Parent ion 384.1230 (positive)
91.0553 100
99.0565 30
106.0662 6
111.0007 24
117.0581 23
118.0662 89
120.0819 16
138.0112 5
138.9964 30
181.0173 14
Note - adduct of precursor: [M+H]+. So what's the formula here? C19H18ClN5O2. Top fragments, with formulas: 118.0662 C8H8N+, 117.0581 C8H7N+, 111.0007 C6H4Cl+, 99.0565 C4H7N2O+, 91.0553 C7H7+. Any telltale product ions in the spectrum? 91.0553 = benzyl/tropylium. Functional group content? aniline nitrogen; urea; benzene ring; aryl chloride. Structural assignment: O=C1NCCN1Cc1ccccc1NCc1nnc(-c2cccc(Cl)c2)o1. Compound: 1-{[2-({[5-(3-chlorophenyl)-1,3,4-oxadiazol-2-yl]methyl}amino)phenyl]methyl}imidazolidin-2-one. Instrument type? Bruker timsTOF Pro 2. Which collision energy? 60 eV. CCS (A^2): 192.5.
